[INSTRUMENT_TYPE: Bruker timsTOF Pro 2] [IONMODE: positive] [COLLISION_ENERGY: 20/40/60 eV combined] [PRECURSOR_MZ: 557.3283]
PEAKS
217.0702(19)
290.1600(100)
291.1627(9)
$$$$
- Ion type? [2M+Na]+
- Composition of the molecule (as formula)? C12H21N5O2
- Give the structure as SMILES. CCN(CC)C(=O)Nc1c(OC)ncnc1N(C)C
